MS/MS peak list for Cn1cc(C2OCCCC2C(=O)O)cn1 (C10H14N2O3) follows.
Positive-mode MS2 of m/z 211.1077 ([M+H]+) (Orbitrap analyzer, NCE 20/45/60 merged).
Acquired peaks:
211.108:100[C10H15N2O3+] 129.054:6[C6H9O3+] 101.059:5[C5H9O2+] 95.060:4[C5H7N2+] 83.060:14[C4H7N2+] 83.049:11[C5H7O+] 73.028:2[C3H5O2+] 59.049:4[C3H7O+] 55.054:37[C4H7+] 55.018:5[C3H3O+] 43.018:3[C2H3O+]
